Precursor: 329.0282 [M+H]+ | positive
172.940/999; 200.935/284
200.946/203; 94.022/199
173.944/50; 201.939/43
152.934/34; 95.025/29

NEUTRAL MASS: 328.0223
FORMULA: C13H14BrFN2O2
PRECURSOR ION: C13H15BrFN2O2+
FRAGMENTS: 200.935 C7H3BrFO+, 172.940 C6H3BrF+, 94.022 C6H3F+
GROUPS: amide, benzene ring, pyrrolidine, aryl fluoride, aryl bromide
SMILES: CC1CN(C(=O)c2ccc(F)c(Br)c2)CC1C(N)=O
INSTRUMENT: Bruker timsTOF Pro 2
COLLISION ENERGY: 60 eV
CCS: 164.3
